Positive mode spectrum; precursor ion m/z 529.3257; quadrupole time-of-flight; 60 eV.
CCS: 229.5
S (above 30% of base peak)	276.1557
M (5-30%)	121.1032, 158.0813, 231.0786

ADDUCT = [2M+Na]+
FORMULA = C14H23NO3
RDBE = 4
GROUPS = amide
SMILES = O=C(NCC1CC2CCCCC2O1)C1CCCO1
